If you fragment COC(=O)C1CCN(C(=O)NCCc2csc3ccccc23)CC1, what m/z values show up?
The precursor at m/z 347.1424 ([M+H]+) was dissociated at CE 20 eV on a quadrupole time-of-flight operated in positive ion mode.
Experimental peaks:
x 112.076 ab 10
x 142.087 ab 62
x 144.103 ab 99
x 161.043 ab 6
x 170.082 ab 100
x 199.109 ab 4
x 222.068 ab 5
x 347.144 ab 54
CCS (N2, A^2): 177.7
